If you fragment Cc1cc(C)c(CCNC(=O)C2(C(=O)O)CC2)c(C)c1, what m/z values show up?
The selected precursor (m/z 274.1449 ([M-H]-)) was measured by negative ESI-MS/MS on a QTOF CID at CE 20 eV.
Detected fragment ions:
- S (> 30 %): 274.145 [C16H20NO3-]; 230.155 [C15H20NO-]; 133.103 [C10H13-]
- M (5–30 %): 84.046 [C4H6NO-]
CCS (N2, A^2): 176.9
